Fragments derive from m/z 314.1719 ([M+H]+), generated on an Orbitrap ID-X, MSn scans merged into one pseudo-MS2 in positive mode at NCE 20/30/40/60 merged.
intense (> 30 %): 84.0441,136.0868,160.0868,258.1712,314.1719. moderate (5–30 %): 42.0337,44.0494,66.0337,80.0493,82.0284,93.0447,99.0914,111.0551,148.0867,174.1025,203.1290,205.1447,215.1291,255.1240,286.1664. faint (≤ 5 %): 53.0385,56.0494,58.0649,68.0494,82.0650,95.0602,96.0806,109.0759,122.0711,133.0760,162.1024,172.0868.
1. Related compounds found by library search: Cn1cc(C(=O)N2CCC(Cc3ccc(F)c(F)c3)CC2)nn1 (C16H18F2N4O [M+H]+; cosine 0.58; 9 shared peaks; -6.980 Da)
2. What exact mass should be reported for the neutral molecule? 313.1651
3. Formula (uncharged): C15H19N7O
4. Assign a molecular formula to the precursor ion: C15H20N7O+
5. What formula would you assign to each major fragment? 205.1447 C11H17N4+, 203.1290 C11H15N4+, 160.0868 C9H10N3+, 148.0867 C8H10N3+, 136.0868 C7H10N3+, 93.0447 C5H5N2+, 66.0337 C4H4N+, 42.0337 C2H4N+
6. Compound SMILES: Cc1ccnc(N2CC3CN(C(=O)c4cn(C)nn4)CC3C2)n1
